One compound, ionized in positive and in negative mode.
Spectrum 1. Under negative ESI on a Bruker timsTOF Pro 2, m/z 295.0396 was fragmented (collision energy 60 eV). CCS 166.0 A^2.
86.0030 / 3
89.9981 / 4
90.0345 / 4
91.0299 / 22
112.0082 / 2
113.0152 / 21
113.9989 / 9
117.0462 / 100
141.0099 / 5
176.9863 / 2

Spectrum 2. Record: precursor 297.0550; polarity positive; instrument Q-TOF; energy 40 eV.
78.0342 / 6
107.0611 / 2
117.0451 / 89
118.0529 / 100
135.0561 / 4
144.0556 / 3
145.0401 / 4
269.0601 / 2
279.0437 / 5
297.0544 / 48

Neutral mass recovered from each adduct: 296.0469 from 295.0396 as [M-H]-; 296.0477 from 297.0550 as [M+H]+.
Q: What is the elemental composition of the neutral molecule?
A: C15H9ClN4O
Q: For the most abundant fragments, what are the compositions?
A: from the [M+H]+ precursor, 279.0437 C15H8ClN4+; 145.0401 C8H5N2O+; 118.0529 C7H6N2+; 117.0451 C7H5N2+
Q: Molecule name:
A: N-(4-chloro-3-cyanophenyl)imidazo[1,2-a]pyridine-6-carboxamide
Q: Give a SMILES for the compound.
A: N#Cc1cc(NC(=O)c2ccc3nccn3c2)ccc1Cl
